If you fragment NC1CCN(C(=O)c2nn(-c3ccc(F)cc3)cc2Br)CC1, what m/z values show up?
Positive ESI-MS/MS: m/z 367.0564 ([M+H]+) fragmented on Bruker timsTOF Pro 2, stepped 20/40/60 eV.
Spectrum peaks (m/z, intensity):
high [above 30% of base peak]: 160.0439	266.9572	367.0569
mid [5-30%]: 84.0813	95.0299	283.9835	350.0309
low [below 5%]: 133.0327	159.0358	295.9835
CCS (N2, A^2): 175.5
